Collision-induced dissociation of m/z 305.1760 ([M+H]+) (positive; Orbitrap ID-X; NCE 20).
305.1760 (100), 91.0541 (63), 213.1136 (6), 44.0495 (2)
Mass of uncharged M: 304.1688
Formula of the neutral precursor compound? C19H20N4
Product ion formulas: 213.1136 C12H13N4+, 91.0541 C7H7+
Class-specific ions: 91.0541 = benzyl/tropylium
Give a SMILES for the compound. N#Cc1ccc(N2CC3CN(Cc4ccccc4)CC3C2)nc1
